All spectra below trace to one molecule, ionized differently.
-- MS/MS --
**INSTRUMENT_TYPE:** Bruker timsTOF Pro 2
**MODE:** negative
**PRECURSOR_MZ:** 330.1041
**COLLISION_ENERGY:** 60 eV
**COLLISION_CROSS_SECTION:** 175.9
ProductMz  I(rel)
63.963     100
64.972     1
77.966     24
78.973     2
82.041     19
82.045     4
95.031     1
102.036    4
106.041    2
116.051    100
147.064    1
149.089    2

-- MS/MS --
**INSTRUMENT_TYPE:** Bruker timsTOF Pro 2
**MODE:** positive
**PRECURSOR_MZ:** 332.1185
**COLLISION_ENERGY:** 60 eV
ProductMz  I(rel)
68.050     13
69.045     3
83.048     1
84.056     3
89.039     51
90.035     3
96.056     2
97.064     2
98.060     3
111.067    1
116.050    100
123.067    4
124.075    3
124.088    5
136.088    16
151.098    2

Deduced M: 331.1114 from 330.1041 as [M-H]-, 331.1112 from 332.1185 as [M+H]+.
Q: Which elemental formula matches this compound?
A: C15H17N5O2S
Q: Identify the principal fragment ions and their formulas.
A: from the [M-H]- precursor, 116.051 C8H6N-, 102.036 C7H4N-, 82.041 C3H4N3-, 77.966 NO2S-, 63.963 O2S-
Q: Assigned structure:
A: Cc1nc2n(n1)CCCC2NS(=O)(=O)Cc1cccc(C#N)c1
